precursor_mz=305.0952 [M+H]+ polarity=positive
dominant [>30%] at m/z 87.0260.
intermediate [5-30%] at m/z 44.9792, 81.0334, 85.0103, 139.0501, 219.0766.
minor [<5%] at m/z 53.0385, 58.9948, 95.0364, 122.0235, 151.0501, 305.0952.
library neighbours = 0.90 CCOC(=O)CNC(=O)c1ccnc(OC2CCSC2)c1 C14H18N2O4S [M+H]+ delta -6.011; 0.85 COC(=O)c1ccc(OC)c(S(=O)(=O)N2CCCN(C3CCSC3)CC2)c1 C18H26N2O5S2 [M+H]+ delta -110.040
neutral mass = 304.0882
formula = C15H16N2O3S
smiles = O=C(NCc1ccco1)c1ccnc(OC2CCSC2)c1
instrument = Orbitrap ID-X, MSn scans merged into one pseudo-MS2
collision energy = merged NCE 15/20/40/60
